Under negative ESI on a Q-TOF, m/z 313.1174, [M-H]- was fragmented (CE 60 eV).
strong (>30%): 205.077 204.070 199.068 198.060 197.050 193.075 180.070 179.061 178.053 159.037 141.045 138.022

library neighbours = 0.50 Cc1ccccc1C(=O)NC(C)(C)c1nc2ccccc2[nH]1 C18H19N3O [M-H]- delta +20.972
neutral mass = 314.1242
candidate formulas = C8H17F3N8S (-0.7 ppm), C15H17F3N2O2 (+1.5 ppm), C10H18ClF3N6 (+4.2 ppm), C8H20FN6O4P (-6.7 ppm), C10H24ClN4O3P (-8.8 ppm); 47 CHNOPSFCl formulas within 10 ppm
formula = C15H17F3N2O2
smiles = N#Cc1ccc(C(F)(F)F)c(NCC2(CCO)CCOC2)c1
